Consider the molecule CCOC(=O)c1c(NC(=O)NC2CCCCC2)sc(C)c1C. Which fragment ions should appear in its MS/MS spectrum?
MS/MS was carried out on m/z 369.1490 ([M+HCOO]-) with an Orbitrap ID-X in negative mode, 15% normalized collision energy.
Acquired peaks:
m/z               RelativeIntensity Ion
-----------------------------------------------------
44.9979           0.21              CHO2-
198.0595          0.09              C9H12NO2S-
323.1442          1.00              C16H23N2O3S-
